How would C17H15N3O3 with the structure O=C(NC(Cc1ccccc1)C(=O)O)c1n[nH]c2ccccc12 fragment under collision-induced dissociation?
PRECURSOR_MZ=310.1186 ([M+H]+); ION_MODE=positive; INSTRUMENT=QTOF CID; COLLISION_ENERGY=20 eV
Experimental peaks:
120.0810|24% = C8H10N+
145.0401|74% = C8H5N2O+
166.0858|2% = C9H12NO2+
264.1134|100% = C16H14N3O+
310.1178|4% = C17H16N3O3+
